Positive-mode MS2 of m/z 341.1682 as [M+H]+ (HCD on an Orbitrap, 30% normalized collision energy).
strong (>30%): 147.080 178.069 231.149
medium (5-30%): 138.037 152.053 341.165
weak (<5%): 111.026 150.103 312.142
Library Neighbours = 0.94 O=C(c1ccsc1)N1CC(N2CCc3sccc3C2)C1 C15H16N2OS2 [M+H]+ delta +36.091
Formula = C20H24N2OS
Fragments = 231.149 C14H19N2O+; 178.069 C10H12NS+; 152.053 C8H10NS+; 147.080 C10H11O+; 138.037 C7H8NS+
Smiles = CCCc1ccc(C(=O)N2CC(N3CCc4sccc4C3)C2)cc1
